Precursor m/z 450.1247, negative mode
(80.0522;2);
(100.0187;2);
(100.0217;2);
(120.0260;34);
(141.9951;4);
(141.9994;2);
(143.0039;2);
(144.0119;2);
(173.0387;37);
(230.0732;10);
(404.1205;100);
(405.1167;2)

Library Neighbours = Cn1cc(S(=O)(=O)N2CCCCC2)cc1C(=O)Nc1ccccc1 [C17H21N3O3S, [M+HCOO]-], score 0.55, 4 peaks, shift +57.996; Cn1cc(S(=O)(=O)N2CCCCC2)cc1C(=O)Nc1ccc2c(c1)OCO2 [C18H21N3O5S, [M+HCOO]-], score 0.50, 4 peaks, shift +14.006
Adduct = [M+HCOO]-
Formula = C18H20FN5O3S
Fragments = 404.1205 C18H19FN5O3S-, 230.0732 C12H9FN3O-, 173.0387 C6H9N2O2S-, 120.0260 C7H3FN-
Groups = amide, sulfonamide, benzene ring, imidazole, aryl fluoride
Smiles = S(=O)(=O)(NC)c1cc(C(=O)NC(c2cccc(F)c2)c2nccn2C)n(C)c1
Instrument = Bruker timsTOF Pro 2
Collision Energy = stepped 20/40/60 eV
Ccs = 203.3
